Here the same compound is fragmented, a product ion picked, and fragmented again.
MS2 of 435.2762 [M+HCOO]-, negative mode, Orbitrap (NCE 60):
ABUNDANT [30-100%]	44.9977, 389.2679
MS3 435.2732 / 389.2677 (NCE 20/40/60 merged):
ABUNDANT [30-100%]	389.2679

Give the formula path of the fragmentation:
C25H39O6-, minus CH2O2 gives C24H37O4-
- Which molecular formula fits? C24H38O4
- Chemical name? 3a,7k-chenodeoxy-cholic-acid
- Top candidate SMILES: CC(CCC(=O)O)C1CCC2C3C(=O)CC4CC(O)CCC4(C)C3CCC12C
